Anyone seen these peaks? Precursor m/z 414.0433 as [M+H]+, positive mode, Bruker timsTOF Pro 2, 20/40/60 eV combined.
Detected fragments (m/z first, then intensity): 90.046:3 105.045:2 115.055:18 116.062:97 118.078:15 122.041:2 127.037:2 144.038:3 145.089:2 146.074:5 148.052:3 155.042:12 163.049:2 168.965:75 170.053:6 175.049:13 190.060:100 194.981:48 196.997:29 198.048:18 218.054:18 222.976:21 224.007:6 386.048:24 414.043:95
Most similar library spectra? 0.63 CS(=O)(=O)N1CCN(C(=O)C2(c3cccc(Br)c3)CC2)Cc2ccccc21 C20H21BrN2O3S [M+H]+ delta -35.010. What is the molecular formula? C17H15BrF3N3O. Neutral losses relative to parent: CO (carbon monoxide) to 386.048. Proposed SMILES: O=C(N1CCc2[nH]nc(C(F)(F)F)c2C1)C1(c2ccc(Br)cc2)CC1.
